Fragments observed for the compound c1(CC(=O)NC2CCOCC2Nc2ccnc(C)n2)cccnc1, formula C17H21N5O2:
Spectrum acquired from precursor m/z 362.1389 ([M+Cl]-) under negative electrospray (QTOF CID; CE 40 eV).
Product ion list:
s (over 30%): m/z 233.1052 / 207.1250
m (5 to 30%): m/z 92.0508
w (up to 5%): m/z 326.1600 / 134.0723
